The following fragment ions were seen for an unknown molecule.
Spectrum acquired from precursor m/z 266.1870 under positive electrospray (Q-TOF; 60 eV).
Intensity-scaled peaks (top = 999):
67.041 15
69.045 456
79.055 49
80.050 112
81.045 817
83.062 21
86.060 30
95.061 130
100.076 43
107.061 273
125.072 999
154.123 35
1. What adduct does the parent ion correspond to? [M+H]+
2. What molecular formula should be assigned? C14H23N3O2
3. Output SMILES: OC(CN1CCOC2CCCCC21)Cn1cccn1
